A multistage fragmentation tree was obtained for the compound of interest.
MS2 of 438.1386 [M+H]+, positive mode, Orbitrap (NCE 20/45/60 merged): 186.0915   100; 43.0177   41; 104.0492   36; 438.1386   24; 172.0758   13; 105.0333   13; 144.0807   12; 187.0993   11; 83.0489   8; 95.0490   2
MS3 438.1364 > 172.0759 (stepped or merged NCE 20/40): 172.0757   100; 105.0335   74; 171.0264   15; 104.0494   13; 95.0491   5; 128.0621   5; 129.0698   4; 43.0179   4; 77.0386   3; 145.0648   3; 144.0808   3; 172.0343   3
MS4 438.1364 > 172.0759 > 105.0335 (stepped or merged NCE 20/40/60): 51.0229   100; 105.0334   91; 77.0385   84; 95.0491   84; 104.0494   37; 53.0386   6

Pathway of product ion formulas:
C24H24NO5S+ -(C13H14O4S)-> C11H10NO+
Q: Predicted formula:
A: C24H23NO5S
Q: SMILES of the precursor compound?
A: COC(Cc1ccc(OCCc2nc(-c3ccccc3)oc2C)c2ccsc12)C(=O)O
Q: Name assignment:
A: Aleglitazar
